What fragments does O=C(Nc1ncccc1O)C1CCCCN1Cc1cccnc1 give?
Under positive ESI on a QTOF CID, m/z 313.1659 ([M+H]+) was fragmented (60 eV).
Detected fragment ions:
strong (>30%): 92.050 [C6H6N+]
medium (5-30%): 65.039 [C5H5+] 175.124 [C11H15N2+]
weak (<5%): 111.056 [C5H7N2O+]
Collision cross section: 175.0
